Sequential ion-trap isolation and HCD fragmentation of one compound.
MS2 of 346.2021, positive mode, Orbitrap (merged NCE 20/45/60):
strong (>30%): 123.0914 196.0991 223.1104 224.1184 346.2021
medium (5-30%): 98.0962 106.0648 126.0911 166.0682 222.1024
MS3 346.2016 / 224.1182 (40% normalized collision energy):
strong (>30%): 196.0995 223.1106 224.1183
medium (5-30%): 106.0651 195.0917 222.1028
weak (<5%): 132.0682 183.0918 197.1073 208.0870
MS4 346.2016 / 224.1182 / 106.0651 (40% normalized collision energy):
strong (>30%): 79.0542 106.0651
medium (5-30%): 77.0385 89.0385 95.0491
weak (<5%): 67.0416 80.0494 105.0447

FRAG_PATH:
C21H24N5+, minus C7H10N2 gives C14H14N3+, minus C7H6N2 gives C7H8N+
How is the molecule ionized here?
[M+H]+
Molecular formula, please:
C21H23N5
Structure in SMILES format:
Cc1cccn2cc(-c3ccc(NC(C)c4cc(C)n(C)n4)cc3)nc12
